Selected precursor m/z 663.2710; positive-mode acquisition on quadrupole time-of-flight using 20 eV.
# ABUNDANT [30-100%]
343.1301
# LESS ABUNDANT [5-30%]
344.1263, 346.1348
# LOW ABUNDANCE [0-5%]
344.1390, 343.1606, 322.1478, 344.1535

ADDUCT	[2M+Na]+
FORMULA	C16H21ClN4O
RDBE	8
